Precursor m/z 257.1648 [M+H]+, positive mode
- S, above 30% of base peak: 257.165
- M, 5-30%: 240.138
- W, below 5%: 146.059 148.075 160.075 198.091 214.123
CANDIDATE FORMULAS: C16H20N2O (-0.2 ppm), C8H22ClFN6 (-1.3 ppm), C13H21FN2O2 (-4.6 ppm); 5 CHNOPSFCl formulas within 5 ppm
FORMULA: C16H20N2O
NEUTRAL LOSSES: H3N (ammonia) to 240.138
CLASS: Organoheterocyclic compounds / Phenanthrolines
NP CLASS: Alkaloids / Pseudoalkaloids / Terpenoid alkaloids
SMILES: CC1=CC2Cc3[nH]c(=O)ccc3C3(C1)NCCCC23
NAME: huperzine b
REPORTED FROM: Lycopodiastrum casuarinoides, Huperzia serrata and others
INSTRUMENT: Orbitrap ID-X
COLLISION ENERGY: NCE 20
